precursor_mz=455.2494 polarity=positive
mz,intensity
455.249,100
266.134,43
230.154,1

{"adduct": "[M+H]+", "neutral_mass": "454.2420", "candidate_formulas": "C30H31FN2O (+0.2 ppm), C16H34F4N4O6 (+1.5 ppm), C20H37F2N2O5P (+2.9 ppm), C22H38N4O2S2 (-3.3 ppm), C21H38Cl2F2N4 (-4.5 ppm); 61 CHNOPSFCl formulas within 5 ppm", "formula": "C30H31FN2O", "precursor_ion": "C30H32FN2O+", "class": "Substituted pyrroles", "smiles": "Fc1ccc(-n2cc(CCCCN3CCC4(CC3)OCc3ccccc34)c3ccccc32)cc1", "name": "Siramesine", "instrument": "Orbitrap ID-X", "collision_energy": "NCE 20%"}
